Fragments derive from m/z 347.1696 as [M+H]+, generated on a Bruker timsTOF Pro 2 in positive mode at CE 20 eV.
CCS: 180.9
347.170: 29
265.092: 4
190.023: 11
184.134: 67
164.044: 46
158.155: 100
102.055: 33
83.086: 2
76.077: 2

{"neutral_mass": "346.1617", "formula": "C15H21F3N4O2", "fragments": "184.134 C10H18NO2+; 164.044 C5H5F3N3+; 158.155 C9H20NO+", "smiles": "CC(O)CN(C(=O)Nc1ccc(C(F)(F)F)nn1)C1CCCCC1"}
